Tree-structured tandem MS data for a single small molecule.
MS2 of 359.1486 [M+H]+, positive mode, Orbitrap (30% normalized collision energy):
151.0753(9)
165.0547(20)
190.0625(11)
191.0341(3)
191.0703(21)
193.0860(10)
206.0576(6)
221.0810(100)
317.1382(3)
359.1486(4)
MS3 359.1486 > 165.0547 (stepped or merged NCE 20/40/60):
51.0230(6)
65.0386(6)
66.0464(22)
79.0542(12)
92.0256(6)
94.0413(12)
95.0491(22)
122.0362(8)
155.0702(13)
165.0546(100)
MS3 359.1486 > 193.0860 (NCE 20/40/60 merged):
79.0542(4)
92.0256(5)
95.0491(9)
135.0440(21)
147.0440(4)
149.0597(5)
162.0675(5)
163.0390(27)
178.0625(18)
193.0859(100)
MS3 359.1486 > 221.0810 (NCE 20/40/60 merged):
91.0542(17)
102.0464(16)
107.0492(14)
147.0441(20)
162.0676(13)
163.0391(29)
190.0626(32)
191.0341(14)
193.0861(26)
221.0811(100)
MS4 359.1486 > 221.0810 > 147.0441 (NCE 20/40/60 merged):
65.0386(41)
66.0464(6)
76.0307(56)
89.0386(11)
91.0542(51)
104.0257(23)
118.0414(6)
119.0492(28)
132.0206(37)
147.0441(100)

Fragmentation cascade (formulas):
C20H23O6+ -(C11H14O3)-> C9H9O3+
C20H23O6+ -(C9H10O3)-> C11H13O3+
C20H23O6+ -(C8H10O2)-> C12H13O4+ -(C3H6O2)-> C9H7O2+
Deduce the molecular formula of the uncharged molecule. C20H22O6. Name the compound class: Linear 1,3-diarylpropanoids / Chalcones and dihydrochalcones. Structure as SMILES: COc1ccc(C(=O)C=Cc2cc(OC)c(OC)c(OC)c2)cc1OC. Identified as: MD2-IN-1.
